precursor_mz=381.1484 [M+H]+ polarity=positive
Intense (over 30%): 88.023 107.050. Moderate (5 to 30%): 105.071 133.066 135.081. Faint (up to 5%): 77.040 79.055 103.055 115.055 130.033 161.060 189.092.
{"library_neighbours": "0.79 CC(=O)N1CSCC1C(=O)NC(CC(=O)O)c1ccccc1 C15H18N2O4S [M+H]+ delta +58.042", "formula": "C18H24N2O5S", "smiles": "CCOc1ccc(CC(CNC(=O)C2CSCN2C(C)=O)C(=O)O)cc1", "name": "3-[(3-acetyl-1,3-thiazolidin-4-yl)formamido]-2-[(4-ethoxyphenyl)methyl]propanoic acid", "instrument": "Bruker timsTOF Pro 2", "collision_energy": "60 eV", "ccs": "179.9"}
